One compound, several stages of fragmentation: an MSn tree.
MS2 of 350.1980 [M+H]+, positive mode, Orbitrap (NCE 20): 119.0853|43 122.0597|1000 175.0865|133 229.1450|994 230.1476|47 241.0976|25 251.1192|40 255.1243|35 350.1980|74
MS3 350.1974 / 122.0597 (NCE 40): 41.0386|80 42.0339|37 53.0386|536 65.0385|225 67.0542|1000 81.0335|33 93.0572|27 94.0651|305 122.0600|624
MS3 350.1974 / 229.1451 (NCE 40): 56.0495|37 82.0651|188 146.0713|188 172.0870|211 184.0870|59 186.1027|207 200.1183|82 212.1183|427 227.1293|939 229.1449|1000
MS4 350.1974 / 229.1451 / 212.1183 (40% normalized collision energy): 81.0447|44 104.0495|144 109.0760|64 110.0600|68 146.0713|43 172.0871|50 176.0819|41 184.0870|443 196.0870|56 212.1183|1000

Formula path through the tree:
C20H24N5O+, minus C13H16N4 gives C7H8NO+
C20H24N5O+, minus C7H7NO gives C13H17N4+, minus H3N gives C13H14N3+
Formula	C20H23N5O
Smiles	Cc1cc(C(=O)N2CCC(c3nc(-c4ccccc4)n[nH]3)CC2)c(C)[nH]1
